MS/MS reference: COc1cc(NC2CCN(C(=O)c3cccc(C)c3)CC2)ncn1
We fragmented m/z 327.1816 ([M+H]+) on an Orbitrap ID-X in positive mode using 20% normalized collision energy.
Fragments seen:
327.181;100
309.171;4
202.123;17
119.049;44
